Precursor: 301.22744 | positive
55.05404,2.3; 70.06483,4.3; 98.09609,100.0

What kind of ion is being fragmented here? [M+H]+. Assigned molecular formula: C19H28N2O. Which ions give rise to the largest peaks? 98.09609 C6H12N+, 70.06483 C4H8N+. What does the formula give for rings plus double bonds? 7. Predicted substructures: amide; tertiary amine; benzene ring; piperidine. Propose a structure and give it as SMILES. O=C(CCN1CCCCC1)Nc1ccc(C2CCCC2)cc1. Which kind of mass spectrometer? Orbitrap ID-X. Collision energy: 60% (normalized).
